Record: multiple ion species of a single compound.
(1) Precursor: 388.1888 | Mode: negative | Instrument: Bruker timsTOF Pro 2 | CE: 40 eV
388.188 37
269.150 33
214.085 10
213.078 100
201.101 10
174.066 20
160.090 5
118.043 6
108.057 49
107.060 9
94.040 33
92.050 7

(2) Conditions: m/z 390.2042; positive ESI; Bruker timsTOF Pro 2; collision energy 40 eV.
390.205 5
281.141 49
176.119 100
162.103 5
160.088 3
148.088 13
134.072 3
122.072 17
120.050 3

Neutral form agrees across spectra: 389.1961 from 388.1888 as [M-H]-; 389.1969 from 390.2042 as [M+H]+.
Determine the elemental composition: C21H23N7O
Identify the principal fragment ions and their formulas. from the [M-H]- precursor, 269.150 C14H17N6-; 213.078 C11H9N4O-; 174.066 C9H8N3O-; 108.057 C5H6N3-; 94.040 C4H4N3-
Which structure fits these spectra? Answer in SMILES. Cc1ccc(N2CCCC(Nc3ccc(C(=O)Nc4ccccc4)nn3)C2)nn1
What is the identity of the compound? 6-{[1-(6-methylpyridazin-3-yl)piperidin-3-yl]amino}-N-phenylpyridazine-3-carboxamide
